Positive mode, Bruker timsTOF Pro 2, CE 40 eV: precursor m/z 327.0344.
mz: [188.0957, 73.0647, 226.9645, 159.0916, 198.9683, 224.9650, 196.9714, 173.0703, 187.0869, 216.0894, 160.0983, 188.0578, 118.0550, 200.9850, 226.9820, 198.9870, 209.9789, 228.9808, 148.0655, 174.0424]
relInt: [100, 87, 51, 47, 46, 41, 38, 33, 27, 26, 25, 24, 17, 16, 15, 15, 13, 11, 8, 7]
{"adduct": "[M+H]+", "precursor_ion": "C13H16BrN2O3+", "fragments": "188.0957 C11H12N2O+, 159.0916 C10H11N2+, 73.0647 C4H9O+", "formula": "C13H15BrN2O3", "groups": "amide, lactam, methoxy, benzene ring, aryl bromide", "smiles": "CCC(OC)C(=O)N1CC(=O)Nc2ccc(Br)cc21"}
